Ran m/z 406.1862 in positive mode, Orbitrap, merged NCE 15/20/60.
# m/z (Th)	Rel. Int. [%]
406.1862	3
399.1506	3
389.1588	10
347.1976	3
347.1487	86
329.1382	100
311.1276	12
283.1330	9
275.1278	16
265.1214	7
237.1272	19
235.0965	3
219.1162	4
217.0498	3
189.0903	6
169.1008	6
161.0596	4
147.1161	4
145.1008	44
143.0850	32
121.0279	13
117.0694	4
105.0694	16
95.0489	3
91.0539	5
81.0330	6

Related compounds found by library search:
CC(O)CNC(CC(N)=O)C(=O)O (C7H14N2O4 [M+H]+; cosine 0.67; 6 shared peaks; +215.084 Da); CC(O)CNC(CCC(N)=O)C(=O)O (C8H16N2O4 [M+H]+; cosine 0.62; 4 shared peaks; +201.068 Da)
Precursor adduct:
[M+NH4]+
Formula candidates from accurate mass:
C21H24O7 (+0.4 ppm), C22H28O2S2 (-1.8 ppm), C19H29FO3S2 (-4.7 ppm); 60 CHNOPSFCl formulas within 5 ppm
Formula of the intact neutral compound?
C21H24O7
Compound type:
Naphthopyrans
Anyone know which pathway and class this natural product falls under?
Terpenoids > Diterpenoids > Colensane and Clerodane diterpenoids
Substructure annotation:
ester, lactone, furan
Please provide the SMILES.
CC(=O)OC1CC2C(=O)OC(c3ccoc3)CC2(C)C2CC3CC(C(=O)O3)C12
Annotated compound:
8-epidiosbulbin E acetate
Known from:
Dioscorea bulbifera
